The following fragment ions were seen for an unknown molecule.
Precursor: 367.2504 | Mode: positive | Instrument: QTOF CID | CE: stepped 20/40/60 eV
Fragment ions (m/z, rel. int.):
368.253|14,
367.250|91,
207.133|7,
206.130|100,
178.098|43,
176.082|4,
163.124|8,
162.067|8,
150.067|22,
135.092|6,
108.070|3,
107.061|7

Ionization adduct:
[M+H]+
Chemical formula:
C22H30N4O
Identify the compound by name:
2-benzyl-N-{[6-(diethylamino)pyridin-3-yl]methyl}pyrrolidine-1-carboxamide
Resolved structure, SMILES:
CCN(CC)c1ccc(CNC(=O)N2CCCC2Cc2ccccc2)cn1
